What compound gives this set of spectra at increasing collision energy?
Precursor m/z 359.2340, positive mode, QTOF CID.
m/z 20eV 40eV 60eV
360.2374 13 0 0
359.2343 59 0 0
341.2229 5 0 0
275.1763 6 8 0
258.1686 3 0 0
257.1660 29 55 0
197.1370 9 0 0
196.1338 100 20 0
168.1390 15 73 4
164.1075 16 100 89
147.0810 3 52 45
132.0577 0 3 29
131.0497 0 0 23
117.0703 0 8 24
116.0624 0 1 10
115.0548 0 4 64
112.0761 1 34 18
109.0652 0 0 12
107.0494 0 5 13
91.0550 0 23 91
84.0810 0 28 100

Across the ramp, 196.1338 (C11H18NO2+) is the base peak at the low end and 84.0810 (C5H10N+) at the high end.
{"adduct": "[M+H]+", "fragments": "257.1660 C16H21N2O+; 196.1338 C11H18NO2+; 168.1390 C10H18NO+; 164.1075 C10H14NO+; 147.0810 C10H11O+; 132.0577 C9H8O+; 131.0497 C9H7O+; 117.0703 C9H9+", "formula": "C21H30N2O3", "smiles": "COc1cccc(C2(NC(=O)C3CCCN(C(=O)C(C)(C)C)C3)CC2)c1"}
